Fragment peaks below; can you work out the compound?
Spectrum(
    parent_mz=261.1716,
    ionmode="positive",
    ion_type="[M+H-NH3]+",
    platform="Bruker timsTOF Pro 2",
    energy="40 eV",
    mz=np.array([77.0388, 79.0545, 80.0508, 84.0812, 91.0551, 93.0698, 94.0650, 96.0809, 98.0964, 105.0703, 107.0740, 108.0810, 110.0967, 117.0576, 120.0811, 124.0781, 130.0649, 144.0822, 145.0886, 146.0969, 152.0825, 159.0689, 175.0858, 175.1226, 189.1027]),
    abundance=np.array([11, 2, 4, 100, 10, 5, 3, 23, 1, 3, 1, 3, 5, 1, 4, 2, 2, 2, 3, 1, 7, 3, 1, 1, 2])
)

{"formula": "C14H23N5O", "groups": "amide, primary amine", "smiles": "CCc1c(C(=O)NC2CC(N)C23CCC3)nnn1CC"}
